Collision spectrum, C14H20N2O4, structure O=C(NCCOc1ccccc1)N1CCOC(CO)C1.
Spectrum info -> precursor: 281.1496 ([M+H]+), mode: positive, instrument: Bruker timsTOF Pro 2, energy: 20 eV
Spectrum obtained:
#MZ;Abund;label
88.0396;2;C3H6NO2+
100.0760;8;C5H10NO+
114.0552;3;C5H8NO2+
118.0867;100;C5H12NO2+
138.0917;10;C8H12NO+
144.0661;61;C6H10NO3+
187.1083;81;C8H15N2O3+
263.1393;2;C14H19N2O3+
281.1501;47;C14H21N2O4+
CCS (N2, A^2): 166.8
